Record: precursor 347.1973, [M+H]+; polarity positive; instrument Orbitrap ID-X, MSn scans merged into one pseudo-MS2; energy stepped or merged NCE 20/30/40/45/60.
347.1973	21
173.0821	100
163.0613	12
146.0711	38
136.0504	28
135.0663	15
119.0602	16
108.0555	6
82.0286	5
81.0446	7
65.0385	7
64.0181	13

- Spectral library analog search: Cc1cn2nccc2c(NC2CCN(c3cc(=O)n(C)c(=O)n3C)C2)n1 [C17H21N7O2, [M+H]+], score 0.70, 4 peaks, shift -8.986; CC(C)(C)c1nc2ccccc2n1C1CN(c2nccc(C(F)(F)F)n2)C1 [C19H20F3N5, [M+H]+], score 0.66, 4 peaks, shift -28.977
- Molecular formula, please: C20H22N6
- Which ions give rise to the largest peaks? 173.0821 C9H9N4+, 146.0711 C8H8N3+, 135.0663 C6H7N4+, 119.0602 C7H7N2+
- In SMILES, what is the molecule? CC(C)(C)c1nc2ccccc2n1C1CN(c2nccn3nccc23)C1
